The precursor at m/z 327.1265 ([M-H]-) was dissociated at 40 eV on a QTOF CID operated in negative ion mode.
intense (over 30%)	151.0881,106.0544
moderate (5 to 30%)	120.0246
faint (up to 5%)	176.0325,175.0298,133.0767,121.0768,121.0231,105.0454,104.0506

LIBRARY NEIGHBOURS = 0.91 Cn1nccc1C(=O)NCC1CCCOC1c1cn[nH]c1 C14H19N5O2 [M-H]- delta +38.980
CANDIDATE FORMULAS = C17H17FN4O2 (+0.7 ppm), C16H22ClFN2O2 (-4.9 ppm), C18H26Cl2O (-7.0 ppm), C17H22F2O2S (+8.9 ppm); 50 CHNOPSFCl formulas within 10 ppm
FORMULA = C17H17FN4O2
FRAGMENTS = 151.0881 C8H11N2O-, 133.0767 C8H9N2-, 121.0768 C7H9N2-, 120.0246 C7H3FN-
SMILES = c1n[nH]cc1C1OCCCC1C(=O)NCc1ccc(C#N)c(F)c1
